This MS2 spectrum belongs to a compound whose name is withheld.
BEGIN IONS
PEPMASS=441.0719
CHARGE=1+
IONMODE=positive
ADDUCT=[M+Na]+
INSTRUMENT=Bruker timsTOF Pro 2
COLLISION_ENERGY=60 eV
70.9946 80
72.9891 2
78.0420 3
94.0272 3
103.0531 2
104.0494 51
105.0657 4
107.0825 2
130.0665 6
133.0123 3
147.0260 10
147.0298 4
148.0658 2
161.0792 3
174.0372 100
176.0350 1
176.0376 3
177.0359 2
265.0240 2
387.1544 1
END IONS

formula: C20H19FN2O3S2
smiles: CN(Cc1ccccc1F)C(=O)CS(=O)(=O)Cc1csc(-c2ccccc2)n1
